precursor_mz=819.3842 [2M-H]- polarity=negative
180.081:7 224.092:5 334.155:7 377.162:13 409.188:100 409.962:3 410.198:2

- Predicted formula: C22H26N4O4
- Product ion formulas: 409.188 C22H25N4O4-, 377.162 C21H21N4O3-, 334.155 C20H20N3O2-
- Please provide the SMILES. C1COCCC1c1noc(C2(OC)CCN(C(=O)c3cc4ccccc4[nH]3)CC2)n1
- Which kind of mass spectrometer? Bruker timsTOF Pro 2
- Which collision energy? 20/40/60 eV combined
- Collision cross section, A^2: 288.7
